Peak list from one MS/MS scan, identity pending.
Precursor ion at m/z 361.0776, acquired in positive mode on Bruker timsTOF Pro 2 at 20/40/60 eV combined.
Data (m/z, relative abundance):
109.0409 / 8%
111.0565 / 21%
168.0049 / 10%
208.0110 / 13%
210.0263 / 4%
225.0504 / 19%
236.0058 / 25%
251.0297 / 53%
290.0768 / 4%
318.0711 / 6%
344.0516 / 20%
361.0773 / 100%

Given [M+H]+, one obtains M = 361.0776 - 1.0073 = 360.0703 Da.
138 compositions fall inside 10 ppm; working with C16H13FN4O3S (+3.0 ppm; RDBE 12).
Assigned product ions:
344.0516 C16H11FN3O3S+, loss of ammonia (H3N)
251.0297 C11H8FN2O2S+, loss of C5H6N2O
225.0504 C10H10FN2OS+, loss of C6H4N2O2
210.0263 C9H7FN2OS+, loss of C7H7N2O2
For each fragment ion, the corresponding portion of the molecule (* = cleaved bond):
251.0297 *C(=O)Nc1nc(-c2ccc(OC)c(F)c2)cs1
225.0504 *Nc1nc(-c2ccc(OC)c(F)c2)cs1
210.0263 *Nc1nc(-c2ccc(O*)c(F)c2)cs1
Record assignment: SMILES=COc1ccc(-c2csc(NC(=O)c3cc(C)nc(O)n3)n2)cc1F; formula=C16H13FN4O3S
